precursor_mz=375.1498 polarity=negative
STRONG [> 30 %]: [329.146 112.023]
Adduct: [M+HCOO]-
Neutral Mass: 330.1514
Candidate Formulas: C17H22N4OS (+0.5 ppm), C14H23FN4O2S (-3.0 ppm), C11H22ClF3N6 (-9.3 ppm), C14H26N4OS2 (-9.7 ppm); 46 CHNOPSFCl formulas within 10 ppm
Formula: C17H22N4OS
Fragments: 329.146 C17H21N4OS-, 112.023 C5H6NS-
Neutral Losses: CH2O2 (formic acid from the adduct) to 329.146
Groups: tertiary amine, urea, pyridine, pyrrolidine, thiophene
Smiles: Cc1cscc1NC(=O)NCC1CCN(C)C1c1cccnc1
Name: 3-{[(2R,3S)-1-methyl-2-(pyridin-3-yl)pyrrolidin-3-yl]methyl}-1-(4-methylthiophen-3-yl)urea
Instrument: Bruker timsTOF Pro 2
Collision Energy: 20/40/60 eV combined
Ccs: 191.1
